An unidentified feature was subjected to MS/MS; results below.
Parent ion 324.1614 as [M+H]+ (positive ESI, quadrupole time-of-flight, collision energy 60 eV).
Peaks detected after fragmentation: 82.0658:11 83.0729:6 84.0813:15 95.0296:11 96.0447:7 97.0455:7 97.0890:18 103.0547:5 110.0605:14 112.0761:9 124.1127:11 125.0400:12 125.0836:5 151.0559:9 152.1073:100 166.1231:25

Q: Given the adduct [M+H]+, what is the neutral mass? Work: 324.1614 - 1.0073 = 323.1541 Da.
formula_candidates=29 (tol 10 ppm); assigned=C17H22FNO4; error=+2.6 ppm; rdbe=7
Candidate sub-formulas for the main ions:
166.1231 C10H16NO+, loss of C7H7FO3
152.1073 C9H14NO+, loss of C8H9FO3
125.0400 C7H6FO+, loss of C10H17NO3
124.1127 C8H14N+, loss of C9H9FO4
110.0605 C6H8NO+, loss of C11H15FO3
97.0890 C6H11N+, loss of C11H12FO4
84.0813 C5H10N+, loss of C12H13FO4; tetrahydropyridinium (piperidine type)
The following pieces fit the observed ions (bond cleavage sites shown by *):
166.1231 *CC(C)CC(=O)N1CCC(*)CC1
152.1073 *C(C)CC(=O)N1CCC(*)CC1
125.0400 *C(*)Oc1ccc(F)cc1
110.0605 *C(=O)N1CCC(*)CC1
Answer: C17H22FNO4, C1CN(C(=O)CC(C)CC(=O)O)CCC1Oc1ccc(F)cc1
